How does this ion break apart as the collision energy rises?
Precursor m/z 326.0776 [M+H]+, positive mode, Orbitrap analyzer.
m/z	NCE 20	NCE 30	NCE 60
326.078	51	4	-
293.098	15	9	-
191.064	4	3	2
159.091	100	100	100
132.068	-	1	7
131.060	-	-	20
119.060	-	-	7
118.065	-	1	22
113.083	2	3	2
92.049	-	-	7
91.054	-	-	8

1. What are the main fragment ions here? 159.091 C10H11N2+; 131.060 C8H7N2+
2. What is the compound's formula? C17H15N3S2
3. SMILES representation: CCn1c(CSc2nc3ccccc3s2)nc2ccccc21
